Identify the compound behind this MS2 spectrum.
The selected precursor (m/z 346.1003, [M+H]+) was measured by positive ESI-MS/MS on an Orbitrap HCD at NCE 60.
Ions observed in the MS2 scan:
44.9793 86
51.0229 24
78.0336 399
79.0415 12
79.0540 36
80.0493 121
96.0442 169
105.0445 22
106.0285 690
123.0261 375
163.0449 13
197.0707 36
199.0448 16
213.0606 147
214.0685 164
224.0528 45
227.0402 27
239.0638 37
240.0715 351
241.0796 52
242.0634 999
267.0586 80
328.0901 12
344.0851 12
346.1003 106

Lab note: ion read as [M+H]+, so M = 346.1003 - 1.0073 = 345.0930 Da.
Formula: C20H15N3OS, -1.6 ppm, RDBE 15 (one of 42 candidates at 5 ppm).
Top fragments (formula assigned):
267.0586 C15H11N2OS+, loss of C5H5N
241.0796 C14H13N2S+, loss of C6H3NO
240.0715 C14H12N2S+, loss of C6H4NO
224.0528 C14H10NS+, loss of C6H6N2O
106.0285 C6H4NO+, loss of C14H12N2S
80.0493 C5H6N+, loss of C15H10N2OS
78.0336 C5H4N+, loss of C15H12N2OS
The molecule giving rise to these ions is Cc1ccc2nc(-c3ccc(NC(=O)c4cccnc4)cc3)sc2c1 (C20H15N3OS).
